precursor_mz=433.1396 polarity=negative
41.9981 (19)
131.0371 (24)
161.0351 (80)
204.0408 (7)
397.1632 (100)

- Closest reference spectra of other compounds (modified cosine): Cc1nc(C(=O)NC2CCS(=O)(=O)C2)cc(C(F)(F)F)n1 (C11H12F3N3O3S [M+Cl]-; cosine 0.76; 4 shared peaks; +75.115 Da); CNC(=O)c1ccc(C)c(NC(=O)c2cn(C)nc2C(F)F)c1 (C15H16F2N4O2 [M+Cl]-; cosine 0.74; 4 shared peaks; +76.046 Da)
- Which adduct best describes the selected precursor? [M+Cl]-
- So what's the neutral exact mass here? 398.1703
- State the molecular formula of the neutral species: C19H22N6O4
- PRECURSOR_FORMULA: C19H22ClN6O4-
- What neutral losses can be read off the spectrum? ClH (hydrogen chloride) to 397.1632
- Characteristic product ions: 41.9981 = cyanate
- Which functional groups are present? amide; nitro; benzene ring; indole; pyrazole
- Canonical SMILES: Cc1[nH]ncc1CCCNC(=O)CCNC(=O)c1cc2cccc([N+](=O)[O-])c2[nH]1
- Instrument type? Orbitrap ID-X
- CE: stepped or merged NCE 15/20/60
